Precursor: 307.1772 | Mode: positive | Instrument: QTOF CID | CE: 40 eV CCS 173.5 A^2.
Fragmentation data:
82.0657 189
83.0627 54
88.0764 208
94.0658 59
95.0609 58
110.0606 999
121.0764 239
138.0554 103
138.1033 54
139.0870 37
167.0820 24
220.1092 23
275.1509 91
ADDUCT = [M+H]+
FORMULA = C15H22N4O3
PRECURSOR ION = C15H23N4O3+
SMILES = C1C(n2cc(C)cn2)CN1C(=O)C1CC(=O)N(CCOC)C1
